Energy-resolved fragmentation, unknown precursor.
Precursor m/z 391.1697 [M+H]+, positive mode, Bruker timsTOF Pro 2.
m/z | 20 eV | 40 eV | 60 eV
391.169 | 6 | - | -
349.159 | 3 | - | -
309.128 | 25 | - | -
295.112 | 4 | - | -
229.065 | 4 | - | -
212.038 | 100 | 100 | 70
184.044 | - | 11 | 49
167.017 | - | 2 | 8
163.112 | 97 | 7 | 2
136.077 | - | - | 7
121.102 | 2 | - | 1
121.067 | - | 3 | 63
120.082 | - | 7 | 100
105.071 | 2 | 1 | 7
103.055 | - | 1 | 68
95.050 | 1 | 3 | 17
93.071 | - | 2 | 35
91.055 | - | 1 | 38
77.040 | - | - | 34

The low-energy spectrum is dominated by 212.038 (C9H10NO3S+), the high-energy spectrum by 120.082 (C8H10N+).
FRAGMENTS	309.128 C15H21N2O3S+; 212.038 C9H10NO3S+; 184.044 C8H10NO2S+; 163.112 C11H15O+; 120.082 C8H10N+; 103.055 C8H7+; 95.050 C6H7O+; 93.071 C7H9+
FORMULA	C20H26N2O4S
SMILES	Cc1ccc(C2CCCCCN2C(=O)c2cc(S(N)(=O)=O)cc(C)c2C)o1
